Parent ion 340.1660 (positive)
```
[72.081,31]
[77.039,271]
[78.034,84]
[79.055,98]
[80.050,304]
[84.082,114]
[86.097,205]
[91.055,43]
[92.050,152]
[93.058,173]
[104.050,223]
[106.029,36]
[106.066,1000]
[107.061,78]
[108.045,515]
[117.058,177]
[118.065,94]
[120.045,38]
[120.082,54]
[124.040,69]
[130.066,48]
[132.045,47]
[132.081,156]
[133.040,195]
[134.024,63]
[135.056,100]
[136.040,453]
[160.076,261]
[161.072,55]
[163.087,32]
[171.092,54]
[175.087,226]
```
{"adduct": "[M+H]+", "neutral_mass": "339.1583", "formula": "C19H21N3O3", "fragments": "136.040 C7H6NO2+, 108.045 C6H6NO+, 106.066 C7H8N+, 80.050 C5H6N+, 77.039 C6H5+", "smiles": "CCN(Cc1ncccc1C(=O)O)C1CCN(c2ccccc2)C1=O", "name": "2-{[ethyl(2-oxo-1-phenylpyrrolidin-3-yl)amino]methyl}pyridine-3-carboxylic acid", "instrument": "Bruker timsTOF Pro 2", "collision_energy": "60 eV", "ccs": "180.4"}
